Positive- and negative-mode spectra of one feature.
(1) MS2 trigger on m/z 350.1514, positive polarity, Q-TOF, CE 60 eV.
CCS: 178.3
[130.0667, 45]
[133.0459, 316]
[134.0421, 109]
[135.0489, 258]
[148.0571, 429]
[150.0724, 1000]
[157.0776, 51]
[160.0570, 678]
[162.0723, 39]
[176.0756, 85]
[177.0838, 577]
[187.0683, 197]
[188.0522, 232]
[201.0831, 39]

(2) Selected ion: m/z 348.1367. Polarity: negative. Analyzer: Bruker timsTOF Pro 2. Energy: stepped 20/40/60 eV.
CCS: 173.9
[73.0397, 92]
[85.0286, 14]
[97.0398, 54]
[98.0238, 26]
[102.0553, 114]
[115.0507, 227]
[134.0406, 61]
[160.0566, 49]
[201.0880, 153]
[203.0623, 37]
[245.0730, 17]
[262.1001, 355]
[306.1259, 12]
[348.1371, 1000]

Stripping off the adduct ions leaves 349.1441 from 350.1514 as [M+H]+; 349.1440 from 348.1367 as [M-H]-.
{"formula": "C17H20FN3O4", "fragments": "from the [M-H]- precursor, 262.1001 C13H13FN3O2-; 201.0880 C8H13N2O4-; 134.0406 C8H5FN-; 115.0507 C4H7N2O2-; 102.0553 C4H8NO2-", "smiles": "CC(=O)NC(Cc1c[nH]c2cc(F)ccc12)C(=O)NCC(C)C(=O)O"}
